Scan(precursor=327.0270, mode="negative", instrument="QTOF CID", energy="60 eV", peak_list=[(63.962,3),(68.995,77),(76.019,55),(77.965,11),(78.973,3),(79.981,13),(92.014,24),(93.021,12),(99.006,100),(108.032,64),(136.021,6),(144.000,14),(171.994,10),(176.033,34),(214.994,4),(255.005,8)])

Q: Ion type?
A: [M-H]-
Q: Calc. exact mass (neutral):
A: 328.0341
Q: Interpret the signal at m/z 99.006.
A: C2H2F3O-
Q: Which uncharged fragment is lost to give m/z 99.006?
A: C8H8N2O4S
Q: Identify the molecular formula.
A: C10H11F3N2O5S
Q: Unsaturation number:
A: 5
Q: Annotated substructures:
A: carboxylic acid, sulfonamide, pyridine, trifluoromethyl
Q: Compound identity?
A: (2S)-2-[6-(2,2,2-trifluoroethoxy)pyridine-3-sulfonamido]propanoic acid
Q: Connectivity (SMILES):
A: CC(NS(=O)(=O)c1ccc(OCC(F)(F)F)nc1)C(=O)O
